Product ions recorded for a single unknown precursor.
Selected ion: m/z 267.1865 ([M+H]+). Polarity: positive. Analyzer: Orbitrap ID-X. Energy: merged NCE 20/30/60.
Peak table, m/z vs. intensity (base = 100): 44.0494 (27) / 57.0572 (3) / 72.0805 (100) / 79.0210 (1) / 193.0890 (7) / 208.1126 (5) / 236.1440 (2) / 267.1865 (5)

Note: [M+H]+ assumed; M = 267.1865 - 1.0073 = 266.1792 Da.
Got 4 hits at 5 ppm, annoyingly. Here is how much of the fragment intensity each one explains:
C15H23FN2O -0.8 ppm, 21%
C17H27Cl -3.4 ppm, 0%
C18H22N2 +3.5 ppm, 31%
C8H20F2N8 +5.0 ppm, 31%
Parsimony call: C18H22N2 (+3.5 ppm, RDBE 9) beats C8H20F2N8, which covers the fragments equally but needs more heteroatom kinds.
Annotated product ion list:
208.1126 C15H14N+, loss of C3H9N
193.0890 C14H11N+, loss of C4H12N
72.0805 C4H10N+, loss of C14H13N
44.0494 C2H6N+, loss of C16H17N
Which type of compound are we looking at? Dibenzazepines
The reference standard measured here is desipramine, C18H22N2, CNCCCN1c2ccccc2CCc2ccccc21.
A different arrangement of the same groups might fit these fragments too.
